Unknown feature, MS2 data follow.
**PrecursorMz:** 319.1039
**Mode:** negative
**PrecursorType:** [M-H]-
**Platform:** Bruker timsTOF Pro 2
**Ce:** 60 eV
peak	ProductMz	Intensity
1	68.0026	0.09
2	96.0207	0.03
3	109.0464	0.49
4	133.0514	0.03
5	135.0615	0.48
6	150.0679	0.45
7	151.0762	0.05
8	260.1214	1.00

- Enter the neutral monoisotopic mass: 320.1107
- Main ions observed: 135.0615 C9H8F-, 109.0464 C7H6F-, 68.0026 C2N2O-
- m/z 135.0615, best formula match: C9H8F-
- Top-ranked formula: C15H17FN4OS
- What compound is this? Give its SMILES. O=C(Nc1nncs1)N1CCC(Cc2cccc(F)c2)CC1
